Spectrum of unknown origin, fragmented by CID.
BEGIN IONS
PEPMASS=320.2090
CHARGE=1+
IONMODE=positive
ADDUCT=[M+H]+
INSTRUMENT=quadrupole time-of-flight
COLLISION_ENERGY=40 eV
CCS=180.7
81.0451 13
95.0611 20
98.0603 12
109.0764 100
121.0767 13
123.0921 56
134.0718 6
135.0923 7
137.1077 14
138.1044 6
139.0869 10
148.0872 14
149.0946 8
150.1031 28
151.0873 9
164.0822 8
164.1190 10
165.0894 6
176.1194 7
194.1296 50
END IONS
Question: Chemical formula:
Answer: C16H25N5O2
Question: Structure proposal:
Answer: CC(C)Cc1noc(CN2CCOC(c3cnn(CC)c3)C2)n1
